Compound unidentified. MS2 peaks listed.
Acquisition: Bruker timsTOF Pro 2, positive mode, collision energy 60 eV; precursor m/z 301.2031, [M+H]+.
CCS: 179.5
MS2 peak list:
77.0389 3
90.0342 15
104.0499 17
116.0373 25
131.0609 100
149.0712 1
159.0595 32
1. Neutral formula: C17H24N4O
2. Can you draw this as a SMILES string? CCC(C)N1CCN(C(=O)c2ccc3c(c2)ncn3C)CC1
